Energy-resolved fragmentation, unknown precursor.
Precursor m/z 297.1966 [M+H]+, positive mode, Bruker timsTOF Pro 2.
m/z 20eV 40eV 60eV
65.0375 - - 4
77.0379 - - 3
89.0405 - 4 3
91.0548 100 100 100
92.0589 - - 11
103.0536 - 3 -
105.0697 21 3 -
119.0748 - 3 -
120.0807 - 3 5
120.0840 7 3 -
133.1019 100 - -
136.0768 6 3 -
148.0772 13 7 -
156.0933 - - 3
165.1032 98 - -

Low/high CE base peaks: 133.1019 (C10H13+) / 91.0548 (C7H7+).
Question: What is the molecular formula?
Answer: C19H24N2O
Question: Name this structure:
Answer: N-methyl-4-{[(2-methyl-1-phenylpropyl)amino]methyl}benzamide
Question: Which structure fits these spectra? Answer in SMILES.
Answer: c1cccc(C(NCc2ccc(C(=O)NC)cc2)C(C)C)c1
